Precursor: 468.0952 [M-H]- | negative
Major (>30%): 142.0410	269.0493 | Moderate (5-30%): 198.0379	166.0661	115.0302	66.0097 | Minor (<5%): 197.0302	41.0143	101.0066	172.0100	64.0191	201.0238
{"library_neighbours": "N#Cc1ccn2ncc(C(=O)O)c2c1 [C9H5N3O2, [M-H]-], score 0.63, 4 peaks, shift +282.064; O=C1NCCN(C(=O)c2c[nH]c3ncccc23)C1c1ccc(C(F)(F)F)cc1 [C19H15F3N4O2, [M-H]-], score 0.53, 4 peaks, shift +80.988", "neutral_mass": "469.1031", "formula": "C25H19N5OS2", "precursor_ion": "C25H18N5OS2-", "groups": "amide, thioether, benzene ring, indole", "smiles": "CCC(Sc1nnc2c(n1)[nH]c1ccccc12)C(=O)N1c2ccccc2Sc2ccccc21", "name": "inauhzin", "instrument": "Orbitrap ID-X, MSn scans merged into one pseudo-MS2", "collision_energy": "merged NCE 15/20/40/60"}
